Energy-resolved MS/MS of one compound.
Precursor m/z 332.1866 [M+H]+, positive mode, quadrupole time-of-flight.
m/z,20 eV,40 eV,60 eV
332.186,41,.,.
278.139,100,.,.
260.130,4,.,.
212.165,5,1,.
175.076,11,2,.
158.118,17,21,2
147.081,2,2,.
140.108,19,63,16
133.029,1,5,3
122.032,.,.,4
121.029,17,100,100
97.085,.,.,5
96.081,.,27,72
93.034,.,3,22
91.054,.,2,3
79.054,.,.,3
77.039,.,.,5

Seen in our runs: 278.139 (C15H20NO4+) tops the low-energy scan, 121.029 (C7H5O2+) tops the high-energy scan.
{"fragments": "278.139 C15H20NO4+; 175.076 C11H11O2+; 158.118 C8H16NO2+; 140.108 C8H14NO+; 121.029 C7H5O2+; 96.081 C6H10N+; 93.034 C6H5O+", "formula": "C19H25NO4", "smiles": "O=C(O)CCC1CCCN(C(=O)c2ccccc2OCC2CC2)C1"}
